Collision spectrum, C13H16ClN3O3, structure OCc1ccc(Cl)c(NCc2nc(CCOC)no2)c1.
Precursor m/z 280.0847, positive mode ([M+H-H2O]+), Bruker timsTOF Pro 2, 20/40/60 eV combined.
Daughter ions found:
**minor (below 5%)** 116.0500 [C8H6N+] / 118.0662 [C8H8N+] / 119.0734 [C8H9N+] / 125.0161 [C7H6Cl+]
**moderate (5-30%)** 91.0550 [C7H7+] / 97.0403 [C4H5N2O+]
**major (above 30% of base peak)** 127.0508 [C5H7N2O2+] / 154.0424 [C8H9ClN+]
